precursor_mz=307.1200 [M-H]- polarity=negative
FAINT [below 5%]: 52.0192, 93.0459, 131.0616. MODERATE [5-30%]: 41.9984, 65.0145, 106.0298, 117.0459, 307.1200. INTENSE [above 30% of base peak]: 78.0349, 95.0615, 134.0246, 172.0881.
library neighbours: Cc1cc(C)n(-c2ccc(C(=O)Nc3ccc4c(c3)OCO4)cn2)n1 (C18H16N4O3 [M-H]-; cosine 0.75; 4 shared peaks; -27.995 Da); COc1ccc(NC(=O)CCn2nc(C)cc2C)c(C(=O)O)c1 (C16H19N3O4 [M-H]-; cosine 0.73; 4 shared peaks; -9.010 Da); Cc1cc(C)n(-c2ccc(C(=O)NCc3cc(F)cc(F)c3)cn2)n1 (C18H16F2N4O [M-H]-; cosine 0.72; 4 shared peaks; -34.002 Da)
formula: C17H16N4O2
diagnostic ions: 41.9984 = cyanate
smiles: Cc1cc(C)n(-c2ccc(C(=O)Nc3ccc(O)cc3)cn2)n1
name: 6-(3,5-DIMETHYL-1H-PYRAZOL-1-YL)-N-(4-HYDROXYPHENYL)PYRIDINE-3-CARBOXAMIDE
instrument: Orbitrap ID-X, MSn scans merged into one pseudo-MS2
collision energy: NCE 20/40/45/60 merged
